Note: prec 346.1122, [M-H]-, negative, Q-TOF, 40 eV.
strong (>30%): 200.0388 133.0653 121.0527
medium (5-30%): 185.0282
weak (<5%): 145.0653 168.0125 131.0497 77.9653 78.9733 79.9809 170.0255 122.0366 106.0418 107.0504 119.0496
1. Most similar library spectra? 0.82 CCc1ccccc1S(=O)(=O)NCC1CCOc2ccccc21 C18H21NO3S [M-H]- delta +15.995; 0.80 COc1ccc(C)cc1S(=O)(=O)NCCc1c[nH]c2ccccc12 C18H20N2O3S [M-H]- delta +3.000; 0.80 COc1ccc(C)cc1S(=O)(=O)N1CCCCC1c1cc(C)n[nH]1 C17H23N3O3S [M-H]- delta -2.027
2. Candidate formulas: C10H23ClFN5O3S (+0.2 ppm), C18H21NO4S (+1.0 ppm), C11H18FN7O3S (+5.4 ppm), C16H18FN5OS (-6.1 ppm); 70 CHNOPSFCl formulas within 10 ppm
3. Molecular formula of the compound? C18H21NO4S
4. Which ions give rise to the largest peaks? 200.0388 C8H10NO3S-; 185.0282 C8H9O3S-; 168.0125 C7H6NO2S-; 145.0653 C10H9O-; 133.0653 C9H9O-
5. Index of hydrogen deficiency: 9
6. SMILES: COc1ccc(C)cc1S(=O)(=O)NCC1CCOc2ccccc21
